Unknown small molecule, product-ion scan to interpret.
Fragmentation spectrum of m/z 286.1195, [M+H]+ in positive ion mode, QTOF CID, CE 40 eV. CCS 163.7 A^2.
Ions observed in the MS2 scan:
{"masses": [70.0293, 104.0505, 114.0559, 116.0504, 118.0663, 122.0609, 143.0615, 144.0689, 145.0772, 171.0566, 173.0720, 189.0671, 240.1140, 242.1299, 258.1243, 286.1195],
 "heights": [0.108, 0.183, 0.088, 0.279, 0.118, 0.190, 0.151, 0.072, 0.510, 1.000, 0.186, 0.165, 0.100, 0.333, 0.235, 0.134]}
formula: C15H15N3O3
rdbe: 10
groups: carboxylic acid; amide; benzene ring; pyrrolidine; imidazole
smiles: O=C(O)C1CCCN1C(=O)c1cncn1-c1ccccc1
